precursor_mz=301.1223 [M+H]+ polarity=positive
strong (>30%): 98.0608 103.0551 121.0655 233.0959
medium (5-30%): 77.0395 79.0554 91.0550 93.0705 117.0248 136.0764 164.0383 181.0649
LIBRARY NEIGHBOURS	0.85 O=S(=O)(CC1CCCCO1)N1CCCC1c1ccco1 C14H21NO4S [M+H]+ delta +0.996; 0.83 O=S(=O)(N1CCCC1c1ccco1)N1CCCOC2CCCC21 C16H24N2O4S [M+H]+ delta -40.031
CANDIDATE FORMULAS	C13H20N2O4S (+2.2 ppm), C14H16N6S (-2.3 ppm), C11H25O5PS (-3.4 ppm), C11H22FO6P (+4.1 ppm); 43 CHNOPSFCl formulas within 10 ppm
FORMULA	C13H20N2O4S
FRAGMENTS	233.0959 C9H17N2O3S+, 121.0655 C8H9O+, 103.0551 C8H7+, 98.0608 C5H8NO+, 77.0395 C6H5+
SMILES	O1CCN(S(=O)(=O)N2CCCC2c2ccco2)CC1C
INSTRUMENT	Bruker timsTOF Pro 2
COLLISION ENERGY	stepped 20/40/60 eV
CCS	156.4
